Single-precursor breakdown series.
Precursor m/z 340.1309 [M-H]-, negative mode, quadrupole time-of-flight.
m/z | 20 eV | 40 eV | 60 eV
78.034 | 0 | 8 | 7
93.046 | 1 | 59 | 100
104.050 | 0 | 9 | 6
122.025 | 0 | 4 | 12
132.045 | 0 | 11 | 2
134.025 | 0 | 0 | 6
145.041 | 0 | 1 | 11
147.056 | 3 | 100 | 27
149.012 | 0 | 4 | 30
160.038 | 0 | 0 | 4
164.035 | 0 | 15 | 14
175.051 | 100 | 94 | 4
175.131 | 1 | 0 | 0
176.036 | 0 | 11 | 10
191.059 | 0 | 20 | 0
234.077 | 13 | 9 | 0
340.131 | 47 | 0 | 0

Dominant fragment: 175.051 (C9H7N2O2-) at low energy, 93.046 (C5H5N2-) at high energy.
FORMULA	C18H19N3O4
SMILES	COc1ccc(N2CC(C(=O)Nc3ccncc3)CC2=O)c(OC)c1
